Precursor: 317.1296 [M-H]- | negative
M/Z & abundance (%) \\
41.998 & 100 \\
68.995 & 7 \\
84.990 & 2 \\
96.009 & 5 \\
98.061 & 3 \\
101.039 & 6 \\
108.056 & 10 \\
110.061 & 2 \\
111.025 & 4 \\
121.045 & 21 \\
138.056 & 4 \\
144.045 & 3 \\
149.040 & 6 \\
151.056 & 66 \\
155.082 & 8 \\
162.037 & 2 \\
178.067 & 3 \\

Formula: C17H19FN2O3
Formula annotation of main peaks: 155.082 C7H11N2O2-, 144.045 C9H6NO-, 138.056 C7H8NO2-, 121.045 C8H6F-, 101.039 C8H5-, 98.061 C5H8NO-, 96.009 C4H2NO2-, 41.998 CNO-
Are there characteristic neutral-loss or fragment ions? 41.998 = cyanate
Molecular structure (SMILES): N(Cc1oc2ccc(F)cc2c1C)C(=O)C1CCN(C)C(=O)C1
Instrument: Orbitrap ID-X
CE: 60% (normalized)
